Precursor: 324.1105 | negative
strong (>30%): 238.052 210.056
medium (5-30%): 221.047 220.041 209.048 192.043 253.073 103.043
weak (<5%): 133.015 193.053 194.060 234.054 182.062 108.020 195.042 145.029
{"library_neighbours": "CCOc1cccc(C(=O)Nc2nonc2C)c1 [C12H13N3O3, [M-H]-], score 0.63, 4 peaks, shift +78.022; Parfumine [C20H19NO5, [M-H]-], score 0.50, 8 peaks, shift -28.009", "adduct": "[M-H]-", "candidate_formulas": "C16H15N5O3 (+0.9 ppm), C14H17F2N5S (+1.5 ppm), C12H23NO7S (-5.4 ppm), C13H21F2NO4S (+5.7 ppm); 45 CHNOPSFCl formulas within 10 ppm", "formula": "C16H15N5O3", "smiles": "COc1cccc(C(=O)Nc2cccc(-c3nnn[nH]3)c2)c1OC", "instrument": "Bruker timsTOF Pro 2", "collision_energy": "40 eV", "ccs": "183.1"}
